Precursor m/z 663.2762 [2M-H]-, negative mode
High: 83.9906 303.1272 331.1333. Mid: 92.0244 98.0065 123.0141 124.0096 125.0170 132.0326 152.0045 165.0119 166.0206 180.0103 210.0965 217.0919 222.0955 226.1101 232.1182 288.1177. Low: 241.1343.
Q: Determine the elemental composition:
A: C15H20N6OS
Q: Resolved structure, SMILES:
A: CC(C)=CC1C(C(=O)NCc2nc(-c3nn[nH]n3)cs2)C1(C)C
Q: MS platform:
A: Bruker timsTOF Pro 2
Q: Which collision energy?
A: 60 eV
Q: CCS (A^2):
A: 274.6
